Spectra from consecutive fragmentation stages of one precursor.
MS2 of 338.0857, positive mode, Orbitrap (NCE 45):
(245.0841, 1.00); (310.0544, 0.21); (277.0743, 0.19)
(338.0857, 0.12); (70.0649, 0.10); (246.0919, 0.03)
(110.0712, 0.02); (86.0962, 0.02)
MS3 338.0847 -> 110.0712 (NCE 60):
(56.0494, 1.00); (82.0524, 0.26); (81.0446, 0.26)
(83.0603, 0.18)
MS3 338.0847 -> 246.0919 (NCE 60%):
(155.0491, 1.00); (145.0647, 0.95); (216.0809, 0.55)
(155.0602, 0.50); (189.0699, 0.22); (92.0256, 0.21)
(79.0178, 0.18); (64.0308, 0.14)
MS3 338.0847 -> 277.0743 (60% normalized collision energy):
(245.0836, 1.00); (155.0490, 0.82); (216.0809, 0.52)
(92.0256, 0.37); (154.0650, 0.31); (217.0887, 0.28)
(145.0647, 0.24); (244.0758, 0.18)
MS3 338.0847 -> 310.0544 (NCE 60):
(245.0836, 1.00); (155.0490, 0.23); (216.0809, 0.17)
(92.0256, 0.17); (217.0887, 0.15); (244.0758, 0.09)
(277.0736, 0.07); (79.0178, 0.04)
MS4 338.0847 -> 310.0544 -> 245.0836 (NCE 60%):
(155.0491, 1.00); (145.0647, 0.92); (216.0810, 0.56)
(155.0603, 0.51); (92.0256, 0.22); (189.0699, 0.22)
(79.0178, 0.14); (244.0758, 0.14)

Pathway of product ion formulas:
C19H16NO3S+ -(C2H4O2S)-> C17H12NO+
C19H16NO3S+ -(C2H4)-> C17H12NO3S+ -(HO2S)-> C17H11NO+
1. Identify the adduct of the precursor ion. [M+H]+
2. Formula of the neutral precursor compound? C19H15NO3S
3. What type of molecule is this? Naphthalenes
4. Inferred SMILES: c1(S(=O)(=O)CC)ccc2oc(-c3ccc4ccccc4c3)nc2c1
5. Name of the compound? Ezutromid
